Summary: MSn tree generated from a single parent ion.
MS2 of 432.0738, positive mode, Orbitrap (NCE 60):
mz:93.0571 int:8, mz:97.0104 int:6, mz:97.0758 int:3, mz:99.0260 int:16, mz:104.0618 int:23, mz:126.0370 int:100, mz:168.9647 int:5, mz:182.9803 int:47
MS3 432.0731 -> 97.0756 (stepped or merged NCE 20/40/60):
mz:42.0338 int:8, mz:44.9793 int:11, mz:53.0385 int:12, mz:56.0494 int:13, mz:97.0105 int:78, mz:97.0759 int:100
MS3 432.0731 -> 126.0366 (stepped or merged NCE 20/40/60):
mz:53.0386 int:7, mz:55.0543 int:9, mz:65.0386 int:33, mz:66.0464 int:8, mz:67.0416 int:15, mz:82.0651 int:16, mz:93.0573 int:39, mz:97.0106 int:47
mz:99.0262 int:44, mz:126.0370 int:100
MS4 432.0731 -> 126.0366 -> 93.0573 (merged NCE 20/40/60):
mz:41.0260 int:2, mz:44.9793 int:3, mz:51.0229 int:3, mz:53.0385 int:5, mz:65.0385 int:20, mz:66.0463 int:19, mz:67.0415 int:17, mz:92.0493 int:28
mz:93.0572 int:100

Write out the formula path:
C20H23BrN3OS+ -(C15H14BrNOS)-> C5H9N2+
C20H23BrN3OS+ -(C14H15BrN2O)-> C6H8NS+ -(HS)-> C6H7N+
Adduct	[M+H]+
Formula	C20H22BrN3OS
Smiles	Cc1cc(C)n(C(CNC(=O)CCc2ccccc2Br)c2cccs2)n1
